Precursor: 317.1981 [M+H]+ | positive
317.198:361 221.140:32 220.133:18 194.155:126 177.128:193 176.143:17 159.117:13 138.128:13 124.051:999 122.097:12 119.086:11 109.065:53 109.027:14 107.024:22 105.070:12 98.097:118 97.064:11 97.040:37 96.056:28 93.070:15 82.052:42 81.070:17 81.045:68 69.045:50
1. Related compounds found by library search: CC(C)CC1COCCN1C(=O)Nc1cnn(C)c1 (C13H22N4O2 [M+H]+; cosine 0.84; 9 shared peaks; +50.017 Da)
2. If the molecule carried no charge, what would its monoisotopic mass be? 316.1899
3. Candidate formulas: C12H27F3N4S (-0.1 ppm), C17H24N4O2 (+2.8 ppm), C12H24F4N4O (+7.0 ppm), C16H28O6 (+7.1 ppm), C14H25F5N2 (-9.4 ppm); 19 CHNOPSFCl formulas within 10 ppm
4. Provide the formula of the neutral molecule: C17H24N4O2
5. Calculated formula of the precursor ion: C17H25N4O2+
6. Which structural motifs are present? urea, piperidine, furan, pyrazole
7. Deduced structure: CCc1ccc(C2CC(C)CCN2C(=O)Nc2cnn(C)c2)o1
8. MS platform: Bruker timsTOF Pro 2
9. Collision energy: stepped 20/40/60 eV
10. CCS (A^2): 184.5
